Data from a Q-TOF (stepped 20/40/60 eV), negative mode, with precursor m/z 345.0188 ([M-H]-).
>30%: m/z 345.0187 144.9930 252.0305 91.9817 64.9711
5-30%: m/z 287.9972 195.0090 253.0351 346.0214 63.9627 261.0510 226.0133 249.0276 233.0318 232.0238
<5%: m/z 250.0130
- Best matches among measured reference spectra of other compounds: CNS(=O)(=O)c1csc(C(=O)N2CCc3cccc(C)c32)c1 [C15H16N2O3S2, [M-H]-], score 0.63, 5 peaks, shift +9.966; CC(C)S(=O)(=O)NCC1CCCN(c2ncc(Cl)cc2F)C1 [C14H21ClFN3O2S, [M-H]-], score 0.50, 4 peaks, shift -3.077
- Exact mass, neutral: 346.0257
- State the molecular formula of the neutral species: C13H12F2N2O3S2
- Unsaturation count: 8
- SMILES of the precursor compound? c1c(S(=O)(=O)NC)csc1C(=O)N(C)c1ccc(F)c(F)c1
- Title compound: N-(3,4-difluorophenyl)-N-methyl-4-(methylsulfamoyl)thiophene-2-carboxamide
